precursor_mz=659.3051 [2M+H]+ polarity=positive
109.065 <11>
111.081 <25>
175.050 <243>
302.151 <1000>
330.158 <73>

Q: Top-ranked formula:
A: C16H19N5O3
Q: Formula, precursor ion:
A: C32H39N10O6+
Q: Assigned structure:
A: O(C)c1ccc(C(=O)N2CCC3(CCOC3)C2)cc1-n1cnnn1
Q: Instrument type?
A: Bruker timsTOF Pro 2
Q: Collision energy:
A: 40 eV
Q: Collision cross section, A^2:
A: 255.8
